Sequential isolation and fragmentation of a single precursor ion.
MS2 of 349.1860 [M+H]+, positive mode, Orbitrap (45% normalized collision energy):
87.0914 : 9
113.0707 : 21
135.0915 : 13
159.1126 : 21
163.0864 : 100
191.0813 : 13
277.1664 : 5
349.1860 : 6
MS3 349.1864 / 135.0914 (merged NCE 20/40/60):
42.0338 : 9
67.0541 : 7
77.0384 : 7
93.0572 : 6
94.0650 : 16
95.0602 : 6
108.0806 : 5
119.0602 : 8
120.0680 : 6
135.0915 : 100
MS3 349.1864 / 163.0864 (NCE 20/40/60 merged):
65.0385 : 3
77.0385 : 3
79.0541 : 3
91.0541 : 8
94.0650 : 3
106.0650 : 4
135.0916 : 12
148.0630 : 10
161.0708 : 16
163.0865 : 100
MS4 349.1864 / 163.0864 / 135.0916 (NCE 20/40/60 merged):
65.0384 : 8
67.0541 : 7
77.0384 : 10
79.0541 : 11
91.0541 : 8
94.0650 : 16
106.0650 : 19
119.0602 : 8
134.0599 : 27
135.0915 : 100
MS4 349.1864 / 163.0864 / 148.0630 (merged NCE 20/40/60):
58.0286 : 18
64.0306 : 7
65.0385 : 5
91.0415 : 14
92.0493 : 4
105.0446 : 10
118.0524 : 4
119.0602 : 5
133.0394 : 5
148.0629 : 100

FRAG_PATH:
C17H25N4O4+, minus C9H14N2O4 gives C8H11N2+
C17H25N4O4+, minus C8H14N2O3 gives C9H11N2O+, minus CO gives C8H11N2+
C17H25N4O4+, minus C8H14N2O3 gives C9H11N2O+, minus CH3 gives C8H8N2O+
Formula: C17H24N4O4
Smiles: CCOC(=O)N1CCN(C(=O)C2CCc3nn(C)c(=O)cc3C2)CC1
